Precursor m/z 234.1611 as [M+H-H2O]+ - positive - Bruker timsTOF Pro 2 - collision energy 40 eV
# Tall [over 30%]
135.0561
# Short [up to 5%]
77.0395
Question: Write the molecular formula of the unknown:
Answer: C13H21N3O2
Question: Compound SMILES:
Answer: CC(C)C(C)(O)CNC(=O)c1n[nH]c2c1CCC2
